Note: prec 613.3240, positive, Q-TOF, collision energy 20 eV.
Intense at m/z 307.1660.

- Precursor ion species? [2M+H]+
- What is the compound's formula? C16H22N2O4
- Determine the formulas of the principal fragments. 307.1660 C16H23N2O4+
